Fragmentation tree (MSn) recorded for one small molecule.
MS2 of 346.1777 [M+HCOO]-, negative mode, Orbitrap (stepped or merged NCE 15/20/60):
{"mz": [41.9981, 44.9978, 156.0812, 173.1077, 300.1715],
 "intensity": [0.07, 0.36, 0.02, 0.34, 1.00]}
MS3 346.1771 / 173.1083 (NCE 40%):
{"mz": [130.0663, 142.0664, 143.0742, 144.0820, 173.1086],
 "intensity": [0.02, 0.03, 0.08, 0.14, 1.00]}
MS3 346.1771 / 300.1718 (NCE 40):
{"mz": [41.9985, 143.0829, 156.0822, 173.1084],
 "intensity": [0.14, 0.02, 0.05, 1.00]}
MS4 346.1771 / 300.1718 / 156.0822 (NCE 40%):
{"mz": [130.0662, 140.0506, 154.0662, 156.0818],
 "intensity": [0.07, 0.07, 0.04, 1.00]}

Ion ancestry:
C18H24N3O4-, minus C7H11NO4 gives C11H13N2-
C18H24N3O4-, minus CH2O2 gives C17H22N3O2-, minus C6H12N2O2 gives C11H10N-
{"formula": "C17H23N3O2", "smiles": "Cc1cccc2[nH]cc(CCNC(=O)NC3CCOCC3)c12"}
